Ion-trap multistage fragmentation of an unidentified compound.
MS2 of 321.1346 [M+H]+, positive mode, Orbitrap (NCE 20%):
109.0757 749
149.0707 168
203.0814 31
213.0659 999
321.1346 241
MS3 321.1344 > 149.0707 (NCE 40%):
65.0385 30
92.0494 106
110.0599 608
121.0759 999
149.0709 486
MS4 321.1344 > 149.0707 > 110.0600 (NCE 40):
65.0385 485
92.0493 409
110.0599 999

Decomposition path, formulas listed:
C18H17N4O2+ -(C10H8N2O)-> C8H9N2O+ -(C2HN)-> C6H8NO+
Q: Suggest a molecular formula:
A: C18H16N4O2
Q: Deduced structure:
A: C(C(=O)Nc1ncccc1C)n1cnc(-c2ccccc2)cc1=O
